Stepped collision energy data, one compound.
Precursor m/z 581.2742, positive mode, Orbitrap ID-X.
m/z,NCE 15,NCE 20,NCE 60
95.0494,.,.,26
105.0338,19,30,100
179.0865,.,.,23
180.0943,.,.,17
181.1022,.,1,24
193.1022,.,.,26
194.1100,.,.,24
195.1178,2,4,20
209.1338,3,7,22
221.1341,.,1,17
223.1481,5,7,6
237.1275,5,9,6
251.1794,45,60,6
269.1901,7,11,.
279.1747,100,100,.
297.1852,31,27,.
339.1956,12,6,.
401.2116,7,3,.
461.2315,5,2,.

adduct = [M+H]+
fragments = 339.1956 C22H27O3+, 105.0338 C7H5O+, 95.0494 C6H7O+
formula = C33H40O9
np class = Terpenoids > Diterpenoids > Lathyrane diterpenoids
smiles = CC(=O)OCC1=CCC2C(C=C(C)C(=O)C3(OC(C)=O)CC(C)C(OC(=O)c4ccccc4)C3C1OC(C)=O)C2(C)C
name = Euphorbia factor L7b
